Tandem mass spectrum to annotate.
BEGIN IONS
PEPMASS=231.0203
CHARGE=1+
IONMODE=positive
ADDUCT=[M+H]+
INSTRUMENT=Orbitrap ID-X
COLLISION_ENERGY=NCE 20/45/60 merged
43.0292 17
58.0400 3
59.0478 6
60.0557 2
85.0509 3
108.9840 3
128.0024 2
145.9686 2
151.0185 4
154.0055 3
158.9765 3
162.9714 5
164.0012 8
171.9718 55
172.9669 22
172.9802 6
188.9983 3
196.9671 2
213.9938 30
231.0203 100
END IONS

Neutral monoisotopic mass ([M+H]+): 231.0203 - 1.0073 = 230.0130 Da
Within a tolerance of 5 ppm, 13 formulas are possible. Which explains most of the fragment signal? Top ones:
C5H11ClN2O4S +0.9 ppm, 46%
C8H8Cl2N4 +1.8 ppm, 86%
C9H5F3N2S +2.0 ppm, 28%
C6H6F4N2OS -2.9 ppm, 45%
C5H9Cl2FN4O -3.1 ppm, 60%
Top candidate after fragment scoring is C8H8Cl2N4 at +1.8 ppm with RDBE 6.
Diagnostic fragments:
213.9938 C8H6Cl2N3+, loss of ammonia (H3N)
172.9802 C7H5Cl2N+, loss of CH4N3
171.9718 C7H4Cl2N+, loss of CH5N3
108.9840 C6H2Cl+, loss of C2H7ClN4
85.0509 C2H5N4+, loss of C6H4Cl2
59.0478 CH5N3+, loss of C7H4Cl2N
43.0292 CH3N2+, loss of C7H6Cl2N2
Formula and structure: C8H8Cl2N4; NC(N)=NN=Cc1cccc(Cl)c1Cl
